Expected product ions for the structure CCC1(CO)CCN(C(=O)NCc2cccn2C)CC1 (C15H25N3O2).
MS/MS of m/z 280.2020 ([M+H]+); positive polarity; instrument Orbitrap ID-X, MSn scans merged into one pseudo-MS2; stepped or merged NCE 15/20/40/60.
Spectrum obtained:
picco 42.034 int. 9
picco 53.039 int. 13
picco 55.054 int. 30
picco 56.049 int. 12
picco 67.054 int. 9
picco 70.065 int. 5
picco 84.081 int. 28
picco 93.057 int. 6
picco 94.065 int. 74
picco 97.101 int. 6
picco 109.101 int. 6
picco 126.128 int. 58
picco 144.138 int. 11
picco 170.118 int. 100
picco 199.144 int. 8
picco 280.202 int. 16
